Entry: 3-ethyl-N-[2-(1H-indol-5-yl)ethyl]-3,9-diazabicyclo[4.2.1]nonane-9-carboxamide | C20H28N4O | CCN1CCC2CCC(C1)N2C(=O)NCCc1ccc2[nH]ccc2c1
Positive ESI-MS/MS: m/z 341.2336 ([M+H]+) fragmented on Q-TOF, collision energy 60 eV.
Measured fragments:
72.081; I=213 = C4H10N+ / 79.055; I=223 = C6H7+ / 80.050; I=114 = C5H6N+ / 81.070; I=292 = C6H9+ / 82.065; I=346 = C5H8N+ / 84.081; I=193 = C5H10N+ / 91.054; I=44 = C7H7+ / 96.081; I=54 = C6H10N+ / 98.097; I=111 = C6H12N+ / 108.081; I=40 = C7H10N+ / 110.097; I=134 = C7H12N+ / 117.069; I=73 / 125.071; I=67 = C6H9N2O+ / 125.108; I=73 = C7H13N2+ / 139.087; I=38 = C7H11N2O+ / 143.074; I=47 = C10H9N+ / 144.081; I=185 = C10H10N+ / 153.103; I=999 = C8H13N2O+ / 155.154; I=80 = C9H19N2+ / 181.134; I=159 = C10H17N2O+
